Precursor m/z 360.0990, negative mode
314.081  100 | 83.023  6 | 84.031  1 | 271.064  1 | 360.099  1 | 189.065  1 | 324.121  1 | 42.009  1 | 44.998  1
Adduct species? [M+Cl]-. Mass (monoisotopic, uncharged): 325.1283. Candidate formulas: C20H20FNS (-1.4 ppm), C11H20FN3O7 (+3.3 ppm), C15H23N3OS2 (+4.1 ppm), C17H21F2NOS (-4.9 ppm); 25 CHNOPSFCl formulas within 5 ppm. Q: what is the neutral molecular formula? C15H23N3OS2. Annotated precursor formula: C15H23ClN3OS2-. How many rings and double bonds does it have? 6. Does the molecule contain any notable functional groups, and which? tertiary amine, urea, thioether, piperidine, thiophene. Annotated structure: O=C(NCC1CCN(C2CCSC2)CC1)Nc1cccs1. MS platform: Orbitrap ID-X. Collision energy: NCE 20%.
